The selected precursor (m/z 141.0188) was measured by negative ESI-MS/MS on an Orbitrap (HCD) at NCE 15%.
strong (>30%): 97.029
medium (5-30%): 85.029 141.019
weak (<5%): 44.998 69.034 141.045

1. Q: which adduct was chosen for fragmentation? [M-H]-
2. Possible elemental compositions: C4H8F2OS (-2.2 ppm), C6H6O4 (-3.7 ppm)
3. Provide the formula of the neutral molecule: C6H6O4
4. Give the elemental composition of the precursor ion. C6H5O4-
5. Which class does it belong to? Fatty acids and conjugates
6. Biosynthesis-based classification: Fatty acids / Fatty Acids and Conjugates / Dicarboxylic acids
7. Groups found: carboxylic acid
8. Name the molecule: trans,trans-Muconic acid
9. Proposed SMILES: O=C(O)C=CC=CC(=O)O
